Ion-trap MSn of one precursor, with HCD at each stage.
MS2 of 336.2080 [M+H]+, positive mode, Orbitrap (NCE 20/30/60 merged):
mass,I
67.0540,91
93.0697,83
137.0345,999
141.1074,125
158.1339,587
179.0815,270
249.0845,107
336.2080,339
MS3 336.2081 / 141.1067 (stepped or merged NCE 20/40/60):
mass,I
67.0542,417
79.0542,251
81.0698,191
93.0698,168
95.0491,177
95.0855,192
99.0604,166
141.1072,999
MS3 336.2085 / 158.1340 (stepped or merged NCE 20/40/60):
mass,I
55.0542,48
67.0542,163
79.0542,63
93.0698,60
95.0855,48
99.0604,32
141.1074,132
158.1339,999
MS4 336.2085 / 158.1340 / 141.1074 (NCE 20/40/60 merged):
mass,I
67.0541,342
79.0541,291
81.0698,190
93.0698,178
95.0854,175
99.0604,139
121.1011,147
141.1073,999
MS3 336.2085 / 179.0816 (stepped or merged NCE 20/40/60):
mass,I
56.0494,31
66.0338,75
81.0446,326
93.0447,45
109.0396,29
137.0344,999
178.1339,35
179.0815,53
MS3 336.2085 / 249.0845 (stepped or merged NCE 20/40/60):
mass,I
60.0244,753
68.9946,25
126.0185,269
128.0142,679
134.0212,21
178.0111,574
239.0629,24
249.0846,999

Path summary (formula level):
C18H27FN3O2+, minus C9H13N3O2 gives C9H14F+
C18H27FN3O2+, minus C9H10N2O2 gives C9H17FN+, minus H3N gives C9H14F+
C18H27FN3O2+, minus C9H16FN gives C9H11N2O2+
Elemental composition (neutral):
C18H26FN3O2
Identify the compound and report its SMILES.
CC(C)Oc1cnccc1NC(=O)N1C2CCC1CC(CCF)C2
